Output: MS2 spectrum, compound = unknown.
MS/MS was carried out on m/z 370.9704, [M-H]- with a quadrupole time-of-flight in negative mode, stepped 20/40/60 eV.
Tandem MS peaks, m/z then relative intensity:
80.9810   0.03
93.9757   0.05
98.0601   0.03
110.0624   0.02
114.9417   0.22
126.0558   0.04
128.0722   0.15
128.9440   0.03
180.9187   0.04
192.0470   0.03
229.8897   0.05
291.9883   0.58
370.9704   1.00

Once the [M-H]- adduct is accounted for, M = 370.9704 + 1.0073 = 371.9777 Da.
176 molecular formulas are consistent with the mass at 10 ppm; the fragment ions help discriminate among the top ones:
C10H12Cl2FN4O2PS -0.8 ppm, 100%
C11H14Cl2N2O4S2 +1.3 ppm, 100%
C10H14ClN2O5PS2 +1.7 ppm, 100%
Coverage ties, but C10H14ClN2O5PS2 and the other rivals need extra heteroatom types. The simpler C11H14Cl2N2O4S2 is right (+1.3 ppm; RDBE 5).
Sub-formulas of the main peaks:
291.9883 C10H11ClNO3S2-, loss of CH2ClNO
229.8897 C4H2Cl2NO2S2-, loss of C7H11NO2
180.9187 C4H2ClO2S2-, loss of C7H11ClN2O2
128.0722 C6H10NO2-, loss of C5H3Cl2NO2S2
126.0558 C6H8NO2-, loss of C5H5Cl2NO2S2
114.9417 C4ClS-, loss of C7H13ClN2O4S
The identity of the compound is O=C(N)C1(CNS(=O)(=O)c2cc(Cl)sc2Cl)CCOCC1, formula C11H14Cl2N2O4S2.
